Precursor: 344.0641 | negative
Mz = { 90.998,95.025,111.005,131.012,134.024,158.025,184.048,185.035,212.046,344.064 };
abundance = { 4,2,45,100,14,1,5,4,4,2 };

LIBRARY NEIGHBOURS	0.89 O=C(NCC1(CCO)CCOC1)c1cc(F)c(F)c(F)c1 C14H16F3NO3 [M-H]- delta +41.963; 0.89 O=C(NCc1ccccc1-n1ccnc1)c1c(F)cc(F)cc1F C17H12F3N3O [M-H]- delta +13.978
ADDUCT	[M-H]-
FORMULA	C17H10F3N3O2
PRECURSOR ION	C17H9F3N3O2-
SMILES	c1ccc(NC(=O)c2cc(F)c(F)c(F)c2)cc1Oc1cccnn1
INSTRUMENT	Bruker timsTOF Pro 2
COLLISION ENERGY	40 eV
CCS	187.8
